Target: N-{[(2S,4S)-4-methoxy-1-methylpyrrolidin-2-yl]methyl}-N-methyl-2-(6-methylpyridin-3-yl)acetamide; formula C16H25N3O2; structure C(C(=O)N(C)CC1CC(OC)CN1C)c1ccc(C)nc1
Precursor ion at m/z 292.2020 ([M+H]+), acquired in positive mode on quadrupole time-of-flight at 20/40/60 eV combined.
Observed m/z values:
- DOMINANT (>30%): 134.0611 292.2025 128.1081 159.1501
- INTERMEDIATE (5-30%): 96.0820 106.0663 94.0663
